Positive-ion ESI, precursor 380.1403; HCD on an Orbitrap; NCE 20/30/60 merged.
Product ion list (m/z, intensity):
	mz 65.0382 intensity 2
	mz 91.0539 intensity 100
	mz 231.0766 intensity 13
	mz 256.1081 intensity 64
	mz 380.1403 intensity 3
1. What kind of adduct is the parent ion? [M+H]+
2. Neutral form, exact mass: 379.1332
3. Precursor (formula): C21H19FN3O3+
4. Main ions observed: 256.1081 C14H14N3O2+; 91.0539 C7H7+
5. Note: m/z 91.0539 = C7H7+
6. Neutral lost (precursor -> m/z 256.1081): C7H5FO
7. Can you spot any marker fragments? 91.0539 = benzyl/tropylium
8. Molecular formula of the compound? C21H18FN3O3
9. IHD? 14
10. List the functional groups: amide; benzene ring; aryl fluoride
11. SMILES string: O=C(c1cnc(OCc2ccccc2)cn1)N1CCOc2cccc(F)c2C1
